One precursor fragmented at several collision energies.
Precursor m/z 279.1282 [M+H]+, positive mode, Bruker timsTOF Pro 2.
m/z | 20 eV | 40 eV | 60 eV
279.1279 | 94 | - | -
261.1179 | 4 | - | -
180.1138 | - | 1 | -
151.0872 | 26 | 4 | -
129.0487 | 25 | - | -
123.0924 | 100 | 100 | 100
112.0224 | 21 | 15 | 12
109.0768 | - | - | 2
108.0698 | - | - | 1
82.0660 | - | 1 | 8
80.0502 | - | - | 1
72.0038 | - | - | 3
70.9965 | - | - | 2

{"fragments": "151.0872 C8H11N2O+; 129.0487 C5H9N2S+; 123.0924 C7H11N2+; 112.0224 C5H6NS+", "formula": "C13H18N4OS", "smiles": "Cc1csc(CNC(=O)Cc2c(C)nn(C)c2C)n1"}
